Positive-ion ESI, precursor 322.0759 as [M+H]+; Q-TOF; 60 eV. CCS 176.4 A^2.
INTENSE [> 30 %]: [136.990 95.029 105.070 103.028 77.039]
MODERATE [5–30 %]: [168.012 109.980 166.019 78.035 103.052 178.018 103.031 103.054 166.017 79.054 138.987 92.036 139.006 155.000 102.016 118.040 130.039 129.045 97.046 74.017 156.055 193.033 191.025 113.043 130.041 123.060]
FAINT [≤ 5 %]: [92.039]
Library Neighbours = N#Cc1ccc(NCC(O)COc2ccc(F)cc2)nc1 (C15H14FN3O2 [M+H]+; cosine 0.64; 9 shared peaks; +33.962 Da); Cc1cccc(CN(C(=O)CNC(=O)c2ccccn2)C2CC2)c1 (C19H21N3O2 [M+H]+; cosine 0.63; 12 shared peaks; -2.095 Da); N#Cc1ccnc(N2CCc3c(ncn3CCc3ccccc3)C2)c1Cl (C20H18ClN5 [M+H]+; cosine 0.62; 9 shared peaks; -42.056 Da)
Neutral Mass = 321.0680
Formula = C15H13ClFN3O2
Diagnostic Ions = 77.039 = phenyl
Rdbe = 10
Smiles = N#Cc1cnc(NCC(O)COc2ccc(F)cc2)c(Cl)c1
